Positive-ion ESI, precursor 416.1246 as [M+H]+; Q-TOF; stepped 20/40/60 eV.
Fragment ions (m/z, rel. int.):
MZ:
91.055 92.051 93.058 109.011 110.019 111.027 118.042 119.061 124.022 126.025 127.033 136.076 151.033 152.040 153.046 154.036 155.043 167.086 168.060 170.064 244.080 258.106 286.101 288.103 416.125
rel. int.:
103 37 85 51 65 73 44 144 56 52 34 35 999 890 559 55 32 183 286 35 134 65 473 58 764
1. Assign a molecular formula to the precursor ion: C21H20F2N3O2S+
2. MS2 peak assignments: 286.101 C15H16N3OS+, 258.106 C14H16N3S+, 152.040 C7H8N2S+, 151.033 C7H7N2S+, 91.055 C7H7+
3. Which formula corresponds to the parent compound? C21H19F2N3O2S
4. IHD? 13
5. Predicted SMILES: Nc1nc2c(s1)CC(NC(=O)C(Oc1ccc(F)c(F)c1)c1ccccc1)CC2
